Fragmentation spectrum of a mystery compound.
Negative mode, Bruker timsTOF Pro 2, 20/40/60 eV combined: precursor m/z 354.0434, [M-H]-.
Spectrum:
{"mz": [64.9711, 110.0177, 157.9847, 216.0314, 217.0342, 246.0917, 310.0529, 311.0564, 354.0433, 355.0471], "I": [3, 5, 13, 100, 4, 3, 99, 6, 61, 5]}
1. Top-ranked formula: C13H13F4NO4S
2. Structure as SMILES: O=C(O)c1ccc(F)c(S(=O)(=O)N2CCCC(C(F)(F)F)C2)c1
